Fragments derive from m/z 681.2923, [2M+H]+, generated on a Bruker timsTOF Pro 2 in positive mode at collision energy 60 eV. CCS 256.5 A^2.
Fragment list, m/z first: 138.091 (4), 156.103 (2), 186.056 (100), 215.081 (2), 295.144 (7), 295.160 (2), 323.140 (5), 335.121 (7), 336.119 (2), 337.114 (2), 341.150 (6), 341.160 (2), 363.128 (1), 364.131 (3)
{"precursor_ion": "C38H41N4O8+", "fragments": "341.150 C19H21N2O4+; 323.140 C19H19N2O3+; 295.144 C18H19N2O2+; 186.056 C11H8NO2+; 138.091 C8H12NO+", "formula": "C19H20N2O4", "rdbe": "11", "smiles": "C1CC2CN(C(=O)c3c(O)nc4ccccc4c3C)CC2(C(=O)O)C1", "name": "(3aS,6aR)-2-(2-hydroxy-4-methylquinoline-3-carbonyl)-octahydrocyclopenta[c]pyrrole-3a-carboxylic acid"}
